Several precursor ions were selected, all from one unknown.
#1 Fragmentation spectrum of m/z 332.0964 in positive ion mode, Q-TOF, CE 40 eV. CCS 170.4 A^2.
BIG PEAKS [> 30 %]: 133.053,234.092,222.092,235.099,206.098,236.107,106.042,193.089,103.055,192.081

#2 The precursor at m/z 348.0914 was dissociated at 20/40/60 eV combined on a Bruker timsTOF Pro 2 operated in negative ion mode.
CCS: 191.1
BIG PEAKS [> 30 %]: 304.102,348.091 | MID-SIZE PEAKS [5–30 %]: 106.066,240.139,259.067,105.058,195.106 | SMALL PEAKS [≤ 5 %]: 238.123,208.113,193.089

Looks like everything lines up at 349.0997 from 332.0964 as [M+H-H2O]+, 349.0987 from 348.0914 as [M-H]- neutral.
Q: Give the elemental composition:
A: C17H19NO5S
Q: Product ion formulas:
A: from the [M+H-H2O]+ precursor, 133.053 C8H7NO+; 106.042 C7H6O+; 103.055 C8H7+
Q: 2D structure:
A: c1cc(CCOC)ccc1S(=O)(=O)Nc1cccc(C)c1C(=O)O
